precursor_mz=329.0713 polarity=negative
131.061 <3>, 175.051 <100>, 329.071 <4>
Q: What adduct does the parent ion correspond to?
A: [M-H]-
Q: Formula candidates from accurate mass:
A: C15H14N4O3S (-0.3 ppm), C16H7FN8 (+2.4 ppm), C12H12F2N4O5 (+3.0 ppm), C11H16F2O9 (+7.1 ppm), C15H14F4N2S (-8.5 ppm); 81 CHNOPSFCl formulas within 10 ppm
Q: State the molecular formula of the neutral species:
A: C15H14N4O3S
Q: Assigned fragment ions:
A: 175.051 C9H7N2O2-; 131.061 C8H7N2-
Q: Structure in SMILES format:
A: CC(=O)Nc1nc(Cn2c(-c3ccccc3C)noc2=O)cs1
Q: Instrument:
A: Bruker timsTOF Pro 2
Q: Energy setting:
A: 20/40/60 eV combined
Q: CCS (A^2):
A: 169.4
